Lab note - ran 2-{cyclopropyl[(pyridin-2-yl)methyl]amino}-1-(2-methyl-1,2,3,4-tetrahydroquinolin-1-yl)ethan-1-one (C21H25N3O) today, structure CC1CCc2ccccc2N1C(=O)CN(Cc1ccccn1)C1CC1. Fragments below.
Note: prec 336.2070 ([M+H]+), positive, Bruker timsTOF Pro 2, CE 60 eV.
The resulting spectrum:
92.0498 999
132.0796 155
117.0577 135
118.0647 87
161.1077 72
120.0811 70
130.0657 59
119.0632 58
106.0654 53
65.0391 44
94.0652 41
